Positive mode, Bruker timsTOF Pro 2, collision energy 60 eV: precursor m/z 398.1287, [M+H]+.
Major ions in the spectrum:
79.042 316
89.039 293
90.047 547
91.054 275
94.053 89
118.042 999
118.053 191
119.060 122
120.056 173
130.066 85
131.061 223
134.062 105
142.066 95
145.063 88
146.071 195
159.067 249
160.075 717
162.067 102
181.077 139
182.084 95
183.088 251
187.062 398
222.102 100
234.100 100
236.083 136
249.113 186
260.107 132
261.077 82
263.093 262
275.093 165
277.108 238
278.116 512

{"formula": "C19H19N5O3S", "smiles": "Cc1ccc(S(=O)(=O)NC2CC2)cc1C(=O)Nc1ccn(-c2ccncc2)n1"}
